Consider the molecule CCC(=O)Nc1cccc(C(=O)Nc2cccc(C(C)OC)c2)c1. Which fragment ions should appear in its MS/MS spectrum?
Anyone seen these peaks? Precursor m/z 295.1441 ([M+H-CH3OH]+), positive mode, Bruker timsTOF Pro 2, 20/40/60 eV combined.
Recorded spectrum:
≤ 5 %:
65.039, 77.039 [C6H5+], 133.053 [C8H7NO+]
5–30 %:
92.050 [C6H6N+], 94.066 [C6H8N+], 103.055 [C8H7+], 120.045 [C7H6NO+], 120.081 [C8H10N+], 148.076 [C9H10NO+], 150.092 [C9H12NO+]
> 30 %:
176.072 [C10H10NO2+], 295.145 [C18H19N2O2+]
Collision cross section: 177.5
